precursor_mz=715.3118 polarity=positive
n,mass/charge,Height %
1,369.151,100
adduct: [2M+Na]+
neutral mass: 346.1617
formula: C15H21F3N4O2
instrument: Bruker timsTOF Pro 2
collision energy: 20/40/60 eV combined
ccs: 248.0
